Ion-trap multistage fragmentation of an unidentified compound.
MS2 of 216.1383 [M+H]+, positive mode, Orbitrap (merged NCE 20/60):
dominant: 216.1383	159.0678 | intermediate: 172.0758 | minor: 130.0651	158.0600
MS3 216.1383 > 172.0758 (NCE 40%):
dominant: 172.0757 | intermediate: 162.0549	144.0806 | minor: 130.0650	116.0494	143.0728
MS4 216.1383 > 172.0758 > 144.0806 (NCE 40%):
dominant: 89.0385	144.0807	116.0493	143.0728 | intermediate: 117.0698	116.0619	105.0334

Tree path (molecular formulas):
C14H18NO+ -(C3H8)-> C11H10NO+ -(CO)-> C10H10N+
Formula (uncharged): C14H17NO
Enter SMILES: CCCCCc1cc(=O)c2ccccc2[nH]1
Structure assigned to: 2-Pentyl-1H-quinolin-4-one
